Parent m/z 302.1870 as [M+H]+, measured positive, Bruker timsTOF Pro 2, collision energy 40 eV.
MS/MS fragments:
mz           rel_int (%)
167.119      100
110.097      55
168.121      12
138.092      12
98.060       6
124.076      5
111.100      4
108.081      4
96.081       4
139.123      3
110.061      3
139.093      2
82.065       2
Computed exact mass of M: 301.1790. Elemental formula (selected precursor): C17H24N3O2+. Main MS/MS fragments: 167.119 C9H15N2O+; 139.123 C8H15N2+; 138.092 C8H12NO+; 124.076 C7H10NO+; 110.097 C7H12N+; 108.081 C7H10N+; 98.060 C5H8NO+; 96.081 C6H10N+. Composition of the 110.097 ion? C7H12N+. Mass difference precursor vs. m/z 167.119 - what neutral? C8H9NO. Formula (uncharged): C17H23N3O2. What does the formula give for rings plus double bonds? 8. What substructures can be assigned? amide; lactam; tertiary amine; benzene ring; piperidine. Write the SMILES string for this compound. N1(C)CC2C(CCCN2CC(=O)N(C)c2ccccc2)C1=O.
